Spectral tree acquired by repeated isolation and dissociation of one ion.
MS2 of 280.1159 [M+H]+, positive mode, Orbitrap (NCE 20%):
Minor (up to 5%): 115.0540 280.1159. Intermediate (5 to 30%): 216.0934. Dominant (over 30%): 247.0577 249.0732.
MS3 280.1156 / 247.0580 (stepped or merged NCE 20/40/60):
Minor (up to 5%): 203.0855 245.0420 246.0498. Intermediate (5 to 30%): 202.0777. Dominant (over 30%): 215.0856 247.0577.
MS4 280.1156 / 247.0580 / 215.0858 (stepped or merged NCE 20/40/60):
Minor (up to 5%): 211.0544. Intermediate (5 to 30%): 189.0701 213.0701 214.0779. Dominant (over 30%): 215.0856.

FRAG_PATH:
C18H18NS+, minus CH7N gives C17H11S+, minus S gives C17H11+
Formula: C18H17NS. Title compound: IFN alpha-IFNAR-IN-1. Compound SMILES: CNCc1ccccc1Sc1cccc2ccccc12.
